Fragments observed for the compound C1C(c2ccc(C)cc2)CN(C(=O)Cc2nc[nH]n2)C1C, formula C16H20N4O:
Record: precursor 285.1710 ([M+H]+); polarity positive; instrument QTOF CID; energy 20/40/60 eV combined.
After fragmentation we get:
MZ:
82.0409; 91.0549; 105.0704; 110.0355; 115.0548; 117.0704; 127.0614; 129.0704; 131.0862; 134.0971; 139.0622; 144.0940; 159.1175; 176.1442; 285.1720
RelativeIntensity:
26; 5; 21; 24; 5; 7; 5; 7; 7; 14; 6; 5; 26; 22; 100
ann:
C3H4N3+; C7H7+; C8H9+; C4H4N3O+; C9H7+; C9H9+; C4H7N4O+; C10H9+; C10H11+; C9H12N+; C5H7N4O+; C11H12+; C12H15+; C12H18N+; C16H21N4O+
Ion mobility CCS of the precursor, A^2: 172.7
